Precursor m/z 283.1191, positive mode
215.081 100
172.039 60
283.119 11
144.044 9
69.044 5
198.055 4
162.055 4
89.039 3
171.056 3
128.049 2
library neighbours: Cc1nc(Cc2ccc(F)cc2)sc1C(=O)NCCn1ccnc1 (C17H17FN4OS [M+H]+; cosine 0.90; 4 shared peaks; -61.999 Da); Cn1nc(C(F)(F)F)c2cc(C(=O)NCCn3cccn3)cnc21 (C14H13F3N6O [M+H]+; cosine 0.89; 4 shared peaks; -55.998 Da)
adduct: [M+H]+
formula: C15H14N4O2
fragments: 215.081 C12H11N2O2+, 198.055 C12H8NO2+, 172.039 C10H6NO2+, 144.044 C9H6NO+, 69.044 C3H5N2+
groups: amide, benzene ring, pyridine, imidazole
smiles: O=C(NCCn1ccnc1)c1c[nH]c(=O)c2ccccc12
name: EiM08-40244
instrument: Orbitrap ID-X
collision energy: stepped or merged NCE 15/20/30/60
